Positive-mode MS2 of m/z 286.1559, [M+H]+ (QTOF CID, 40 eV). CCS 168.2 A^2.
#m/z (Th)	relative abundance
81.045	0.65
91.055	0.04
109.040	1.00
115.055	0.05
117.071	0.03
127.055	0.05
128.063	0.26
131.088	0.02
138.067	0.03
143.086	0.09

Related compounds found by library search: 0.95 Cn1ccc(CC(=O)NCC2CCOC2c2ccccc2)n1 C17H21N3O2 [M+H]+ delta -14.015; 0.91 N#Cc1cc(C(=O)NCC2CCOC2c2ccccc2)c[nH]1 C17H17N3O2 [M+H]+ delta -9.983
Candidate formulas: C8H21ClFN7O (+2.1 ppm), C7H21FN7O2P (+2.8 ppm), C16H19N3O2 (+3.1 ppm); 20 CHNOPSFCl formulas within 10 ppm
Proposed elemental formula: C16H19N3O2
Annotated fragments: 128.063 C10H8+; 109.040 C5H5N2O+; 81.045 C4H5N2+
For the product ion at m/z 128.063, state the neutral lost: C6H12N3O2
Substructures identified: amide, benzene ring, pyrazole
Deduced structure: O1CCC(CNC(=O)Cc2ccn[nH]2)C1c1ccccc1
